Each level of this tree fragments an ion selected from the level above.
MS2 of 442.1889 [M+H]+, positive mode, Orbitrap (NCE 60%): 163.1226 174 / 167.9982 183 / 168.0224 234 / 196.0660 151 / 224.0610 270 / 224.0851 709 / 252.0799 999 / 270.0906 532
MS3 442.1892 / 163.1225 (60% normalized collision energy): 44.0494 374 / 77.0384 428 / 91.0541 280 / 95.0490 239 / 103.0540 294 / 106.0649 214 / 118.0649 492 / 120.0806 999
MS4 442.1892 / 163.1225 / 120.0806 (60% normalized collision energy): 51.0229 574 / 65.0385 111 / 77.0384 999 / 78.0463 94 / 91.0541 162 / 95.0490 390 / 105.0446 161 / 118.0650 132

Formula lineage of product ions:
C22H28N5O3S+, minus C12H13N3O3S gives C10H15N2+, minus C2H5N gives C8H10N+
Formula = C22H27N5O3S
Smiles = CC(C)CN1C(=O)CSc2cnn(CC(=O)N3CCN(c4ccccc4)CC3)c(=O)c21
